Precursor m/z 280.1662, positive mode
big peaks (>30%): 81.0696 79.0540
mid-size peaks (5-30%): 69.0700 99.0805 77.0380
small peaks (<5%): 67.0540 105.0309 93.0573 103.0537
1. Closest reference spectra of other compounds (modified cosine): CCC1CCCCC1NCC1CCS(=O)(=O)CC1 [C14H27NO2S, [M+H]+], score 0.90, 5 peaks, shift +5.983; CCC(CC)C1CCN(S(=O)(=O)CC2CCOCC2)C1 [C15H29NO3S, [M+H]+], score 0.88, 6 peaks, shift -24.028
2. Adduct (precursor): [M+H]+
3. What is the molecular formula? C14H21N3O3
4. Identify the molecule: N-[(5-cyclopropyl-1,2,4-oxadiazol-3-yl)methyl]-N,4-dimethyloxane-4-carboxamide
5. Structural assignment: CN(Cc1noc(C2CC2)n1)C(=O)C1(C)CCOCC1
6. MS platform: Bruker timsTOF Pro 2
7. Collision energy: 60 eV
8. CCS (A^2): 160.3
